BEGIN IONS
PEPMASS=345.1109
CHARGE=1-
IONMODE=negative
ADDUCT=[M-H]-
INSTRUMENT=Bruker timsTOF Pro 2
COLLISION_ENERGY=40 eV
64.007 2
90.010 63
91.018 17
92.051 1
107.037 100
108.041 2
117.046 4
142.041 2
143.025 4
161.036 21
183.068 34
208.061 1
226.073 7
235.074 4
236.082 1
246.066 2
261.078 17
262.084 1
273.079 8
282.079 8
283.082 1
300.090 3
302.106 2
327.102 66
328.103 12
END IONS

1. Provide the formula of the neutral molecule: C18H14N6O2
2. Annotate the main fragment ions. 327.102 C18H11N6O-; 183.068 C10H7N4-; 161.036 C8H5N2O2-; 107.037 C4H3N4-; 90.010 C4N3-
3. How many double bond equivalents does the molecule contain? 15
4. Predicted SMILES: N#Cc1cnn(-c2cccc(C(=O)Nc3ccccc3C(N)=O)c2)c1N
5. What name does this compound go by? 3-(5-amino-4-cyano-1H-pyrazol-1-yl)-N-(2-carbamoylphenyl)benzamide
